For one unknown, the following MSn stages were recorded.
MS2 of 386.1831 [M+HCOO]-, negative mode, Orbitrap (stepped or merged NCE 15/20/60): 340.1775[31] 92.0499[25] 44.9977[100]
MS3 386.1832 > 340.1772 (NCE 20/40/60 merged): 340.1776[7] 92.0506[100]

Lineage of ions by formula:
C19H24N5O4- -(CH2O2)-> C18H22N5O2-
formula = C18H23N5O2
smiles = CCCOc1nccnc1N1CCC(NC(=O)Cc2cccnc2)C1
name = N-[1-(3-PROPOXYPYRAZIN-2-YL)PYRROLIDIN-3-YL]-2-(PYRIDIN-3-YL)ACETAMIDE
